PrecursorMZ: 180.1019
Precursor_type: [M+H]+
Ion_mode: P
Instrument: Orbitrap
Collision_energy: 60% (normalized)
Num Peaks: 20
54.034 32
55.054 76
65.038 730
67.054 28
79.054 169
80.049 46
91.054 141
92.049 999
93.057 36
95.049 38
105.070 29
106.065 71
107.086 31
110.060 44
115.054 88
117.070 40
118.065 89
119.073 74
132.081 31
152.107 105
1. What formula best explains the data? C10H13NO2
2. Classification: Organoheterocyclic compounds > Pyridines and derivatives > Pyridinecarboxylic acids and derivatives
3. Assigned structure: CCCCc1ccc(C(=O)O)nc1
4. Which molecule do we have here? fusaric acid
